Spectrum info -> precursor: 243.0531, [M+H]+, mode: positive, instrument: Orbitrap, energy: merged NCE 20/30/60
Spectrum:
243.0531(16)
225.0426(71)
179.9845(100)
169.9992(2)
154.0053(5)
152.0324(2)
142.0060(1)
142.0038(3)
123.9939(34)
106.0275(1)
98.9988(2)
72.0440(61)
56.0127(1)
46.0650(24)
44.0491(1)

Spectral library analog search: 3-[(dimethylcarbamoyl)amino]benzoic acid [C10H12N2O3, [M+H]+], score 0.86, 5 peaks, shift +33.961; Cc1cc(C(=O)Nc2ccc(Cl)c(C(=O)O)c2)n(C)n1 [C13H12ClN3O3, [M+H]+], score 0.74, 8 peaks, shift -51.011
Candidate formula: C10H11ClN2O3
Assign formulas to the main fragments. 225.0426 C10H10ClN2O2+, 179.9845 C8H3ClNO2+, 72.0440 C3H6NO+
What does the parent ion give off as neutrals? H2O (water) to 225.0426
Common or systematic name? 2-chloro-5-[(dimethylcarbamoyl)amino]benzoic acid
Structure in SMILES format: CN(C)C(=O)Nc1ccc(Cl)c(C(=O)O)c1
